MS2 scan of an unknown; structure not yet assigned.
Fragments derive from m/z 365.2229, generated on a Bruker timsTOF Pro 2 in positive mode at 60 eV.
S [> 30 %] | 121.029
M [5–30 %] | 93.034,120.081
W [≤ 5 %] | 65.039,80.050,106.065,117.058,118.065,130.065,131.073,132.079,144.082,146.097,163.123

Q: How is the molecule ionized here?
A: [M+H]+
Q: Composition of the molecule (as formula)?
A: C23H28N2O2
Q: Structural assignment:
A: O=C(c1ccc(OC2CCCCC2)cc1)N1CCC(c2ccncc2)CC1
Q: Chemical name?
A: 4-{1-[4-(cyclohexyloxy)benzoyl]piperidin-4-yl}pyridine
